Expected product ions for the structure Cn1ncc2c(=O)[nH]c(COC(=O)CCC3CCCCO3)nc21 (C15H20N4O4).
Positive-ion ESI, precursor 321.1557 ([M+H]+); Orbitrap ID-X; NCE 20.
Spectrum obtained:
mz, norm. int. %, assignment
81.0696, 6, C6H9+
95.0852, 9, C7H11+
97.0645, 4, C6H9O+
123.0801, 36, C8H11O+
141.0907, 100, C8H13O2+
303.1454, 3, C15H19N4O3+
